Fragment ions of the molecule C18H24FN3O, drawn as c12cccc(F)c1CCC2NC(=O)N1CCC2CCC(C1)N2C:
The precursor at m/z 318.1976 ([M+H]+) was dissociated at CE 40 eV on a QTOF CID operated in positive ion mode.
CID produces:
30-100%	167.1186 135.0610
5-30%	141.1392 111.0556 125.0712 99.0555 98.0965 113.0708 113.1077 115.0544
0-5%	184.1455 152.0947 139.1236 110.0966 133.0454 81.0701 96.0802 109.0445
Collision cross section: 175.9
